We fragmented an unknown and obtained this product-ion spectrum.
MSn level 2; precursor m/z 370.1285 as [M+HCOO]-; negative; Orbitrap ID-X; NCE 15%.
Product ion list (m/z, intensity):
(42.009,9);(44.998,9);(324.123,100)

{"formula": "C14H20ClN5O2", "smiles": "CCCCn1nnnc1NCc1cc(Cl)c(OC)c(OC)c1"}
